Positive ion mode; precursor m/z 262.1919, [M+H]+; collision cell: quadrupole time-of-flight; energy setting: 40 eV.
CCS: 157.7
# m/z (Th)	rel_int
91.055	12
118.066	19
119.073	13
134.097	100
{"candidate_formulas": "C15H23N3O (+2.0 ppm), C13H28NO2P (-4.4 ppm), C14H28ClNO (-5.0 ppm); 5 CHNOPSFCl formulas within 10 ppm", "formula": "C15H23N3O", "diagnostic_ions": "91.055 = benzyl/tropylium", "rdbe": "6", "smiles": "CNC(=O)C1CCCN1Cc1ccccc1N(C)C", "name": "1-{[2-(dimethylamino)phenyl]methyl}-N-methylpyrrolidine-2-carboxamide"}
